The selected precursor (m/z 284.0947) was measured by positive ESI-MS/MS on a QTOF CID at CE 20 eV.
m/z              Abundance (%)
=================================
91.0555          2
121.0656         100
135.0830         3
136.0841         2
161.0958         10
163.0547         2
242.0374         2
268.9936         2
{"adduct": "[M+H]+", "candidate_formulas": "C13H17NO4S (-1.4 ppm), C14H10FN5O (+1.7 ppm), C17H9N5 (+5.8 ppm); 26 CHNOPSFCl formulas within 10 ppm", "formula": "C13H17NO4S", "fragments": "121.0656 C8H9O+", "smiles": "COc1cccc(CS(=O)(=O)CC(=O)NC2CC2)c1", "name": "N-cyclopropyl-2-[(3-methoxyphenyl)methanesulfonyl]acetamide"}
